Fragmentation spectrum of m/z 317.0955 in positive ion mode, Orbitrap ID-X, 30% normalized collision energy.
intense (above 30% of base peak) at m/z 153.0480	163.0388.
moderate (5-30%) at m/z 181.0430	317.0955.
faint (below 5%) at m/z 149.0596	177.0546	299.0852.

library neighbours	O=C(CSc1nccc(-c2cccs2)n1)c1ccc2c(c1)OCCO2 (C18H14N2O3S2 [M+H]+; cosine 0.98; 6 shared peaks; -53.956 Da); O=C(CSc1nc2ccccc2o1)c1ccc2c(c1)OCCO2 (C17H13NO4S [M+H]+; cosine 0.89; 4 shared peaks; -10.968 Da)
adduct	[M+H]+
neutral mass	316.0882
formula	C16H16N2O3S
precursor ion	C16H17N2O3S+
fragments	181.0430 C8H9N2OS+, 163.0388 C9H7O3+, 153.0480 C7H9N2S+
smiles	Cc1cc(C)nc(SCC(=O)c2ccc3c(c2)OCCO3)n1
